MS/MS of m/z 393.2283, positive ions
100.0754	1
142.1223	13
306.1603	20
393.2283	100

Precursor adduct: [M+H]+. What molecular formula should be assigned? C23H28N4O2. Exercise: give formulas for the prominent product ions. 306.1603 C19H20N3O+; 142.1223 C8H16NO+. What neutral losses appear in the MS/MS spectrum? C4H9NO (morpholine) to 306.1603. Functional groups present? methoxy, tertiary amine, benzene ring, morpholine, pyrimidine. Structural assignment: CCC(CN1CCOCC1)Nc1nc(-c2ccc(OC)cc2)nc2ccccc12. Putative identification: 2-(4-METHOXYPHENYL)-N-[1-(MORPHOLIN-4-YL)BUTAN-2-YL]QUINAZOLIN-4-AMINE. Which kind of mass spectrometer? Orbitrap ID-X. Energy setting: NCE 20.
